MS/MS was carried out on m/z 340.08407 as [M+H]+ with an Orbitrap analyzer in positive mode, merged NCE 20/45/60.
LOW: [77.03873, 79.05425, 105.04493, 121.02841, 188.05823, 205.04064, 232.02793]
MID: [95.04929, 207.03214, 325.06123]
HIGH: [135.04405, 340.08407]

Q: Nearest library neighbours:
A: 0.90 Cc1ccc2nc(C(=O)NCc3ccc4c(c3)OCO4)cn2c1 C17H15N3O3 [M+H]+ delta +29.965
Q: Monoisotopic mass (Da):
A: 339.0775
Q: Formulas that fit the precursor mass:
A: C10H15ClF5N3O2 (-1.5 ppm), C13H14ClF4N3O (+1.9 ppm), C18H14ClN3O2 (-1.9 ppm), C11H19ClF4NO2P (-3.0 ppm); 41 CHNOPSFCl formulas within 5 ppm
Q: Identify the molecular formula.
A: C18H14ClN3O2
Q: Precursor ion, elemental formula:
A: C18H15ClN3O2+
Q: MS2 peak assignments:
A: 325.06123 C17H12ClN3O2+; 232.02793 C11H7ClN3O+; 135.04405 C8H7O2+; 95.04929 C6H7O+; 79.05425 C6H7+
Q: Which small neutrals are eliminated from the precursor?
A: CH3 (a methyl radical) to 325.06123
Q: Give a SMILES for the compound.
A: c1cccc(OC)c1C(=O)Nc1cnc(-c2ccc(Cl)cc2)nc1
